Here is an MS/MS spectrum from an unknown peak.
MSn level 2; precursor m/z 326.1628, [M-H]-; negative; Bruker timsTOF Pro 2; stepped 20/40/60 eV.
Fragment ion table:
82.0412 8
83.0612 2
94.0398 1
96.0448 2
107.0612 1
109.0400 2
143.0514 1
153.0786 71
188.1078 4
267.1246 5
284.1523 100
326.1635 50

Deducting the [M-H]- adduct from the precursor gives 326.1628 + 1.0073 = 327.1701 Da.
Taking C17H21N5O2 from the 30 candidates at 10 ppm (+1.7 ppm error, RDBE 10).
Going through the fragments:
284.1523 C15H18N5O-, loss of ketene (C2H2O)
267.1246 C15H15N4O-, loss of C2H5NO
188.1078 C12H14NO-, loss of C5H6N4O
153.0786 C6H9N4O-, loss of C11H11NO
82.0412 C3H4N3-, loss of C14H16N2O2
Match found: C17H21N5O2 / CC(=O)N1CCc2ccccc2C1CC(=O)NCc1cnnn1C
